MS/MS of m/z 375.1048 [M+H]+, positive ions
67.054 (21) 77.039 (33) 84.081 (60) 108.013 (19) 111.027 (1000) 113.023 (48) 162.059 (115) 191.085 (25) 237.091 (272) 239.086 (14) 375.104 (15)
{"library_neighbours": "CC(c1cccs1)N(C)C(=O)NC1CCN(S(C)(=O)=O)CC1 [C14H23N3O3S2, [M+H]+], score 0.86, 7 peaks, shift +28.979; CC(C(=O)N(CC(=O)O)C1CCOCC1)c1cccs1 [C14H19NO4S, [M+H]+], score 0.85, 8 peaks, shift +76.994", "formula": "C15H22N2O5S2", "precursor_ion": "C15H23N2O5S2+", "fragments": "237.091 C8H17N2O4S+; 162.059 C6H12NO2S+; 113.023 C5H5O3+; 111.027 C6H7S+; 84.081 C5H10N+", "smiles": "CC(C(=O)N(CC(=O)O)C1CCN(S(C)(=O)=O)CC1)c1cccs1", "instrument": "Bruker timsTOF Pro 2", "collision_energy": "20/40/60 eV combined", "ccs": "182.7"}
